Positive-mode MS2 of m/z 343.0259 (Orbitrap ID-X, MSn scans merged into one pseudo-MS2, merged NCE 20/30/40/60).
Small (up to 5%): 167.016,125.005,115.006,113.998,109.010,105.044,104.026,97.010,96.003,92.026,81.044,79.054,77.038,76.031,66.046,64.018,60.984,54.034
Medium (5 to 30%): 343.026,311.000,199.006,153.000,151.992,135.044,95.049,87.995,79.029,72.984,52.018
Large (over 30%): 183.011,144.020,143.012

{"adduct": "[M+H]+", "formula": "C12H11ClN4O4S", "smiles": "COC(=O)c1ccccc1S(=O)(=O)NNc1ccc(Cl)nn1"}
